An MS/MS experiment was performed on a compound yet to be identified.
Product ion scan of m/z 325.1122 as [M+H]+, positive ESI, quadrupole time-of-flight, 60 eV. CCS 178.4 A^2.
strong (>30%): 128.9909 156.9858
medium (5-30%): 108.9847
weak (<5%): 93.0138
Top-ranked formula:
C16H18ClFN2O2
Structure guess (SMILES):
O=C(c1ccc(Cl)cc1F)N1CCN(C(=O)C2CCC2)CC1
